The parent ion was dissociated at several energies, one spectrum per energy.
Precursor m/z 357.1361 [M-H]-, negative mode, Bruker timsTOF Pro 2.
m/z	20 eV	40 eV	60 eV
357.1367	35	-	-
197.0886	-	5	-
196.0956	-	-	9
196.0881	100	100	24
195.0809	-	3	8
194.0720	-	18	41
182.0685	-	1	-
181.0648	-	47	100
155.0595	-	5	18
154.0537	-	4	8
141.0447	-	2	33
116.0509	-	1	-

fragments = 155.0595 C10H7N2-; 141.0447 C9H5N2-
formula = C21H18N4O2
smiles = Cc1ccc(-c2cc(C(=O)Nc3cccc(-c4nccn4C)c3)on2)cc1
